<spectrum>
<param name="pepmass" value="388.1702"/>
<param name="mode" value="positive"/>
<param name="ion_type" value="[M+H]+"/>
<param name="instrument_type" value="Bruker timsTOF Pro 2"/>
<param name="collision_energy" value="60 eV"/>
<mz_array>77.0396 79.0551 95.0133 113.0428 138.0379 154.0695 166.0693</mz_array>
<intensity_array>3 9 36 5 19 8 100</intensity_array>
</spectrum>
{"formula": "C20H25N3O3S", "rdbe": "10", "groups": "amide; piperidine; furan; thiazole", "name": "1-(furan-3-carbonyl)-N-[2-(4,5,6,7-tetrahydro-1,3-benzothiazol-2-yl)ethyl]piperidine-4-carboxamide", "smiles": "O=C(NCCc1nc2c(s1)CCCC2)C1CCN(C(=O)c2ccoc2)CC1"}
